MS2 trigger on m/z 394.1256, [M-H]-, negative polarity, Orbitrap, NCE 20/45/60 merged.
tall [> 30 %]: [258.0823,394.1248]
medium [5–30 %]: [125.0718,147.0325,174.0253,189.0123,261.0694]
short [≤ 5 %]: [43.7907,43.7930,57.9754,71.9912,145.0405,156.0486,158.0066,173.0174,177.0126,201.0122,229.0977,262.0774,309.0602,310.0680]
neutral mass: 395.1337
precursor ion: C18H24N3O3S2-
fragments: 258.0823 C14H14N2OS-
formula: C18H25N3O3S2
rdbe: 8
groups: amide, sulfonamide, benzene ring, thiazole
smiles: CCC(C)C(=O)Nc1nc(-c2ccc(S(=O)(=O)N(CC)CC)cc2)cs1
name: FASN-IN-1
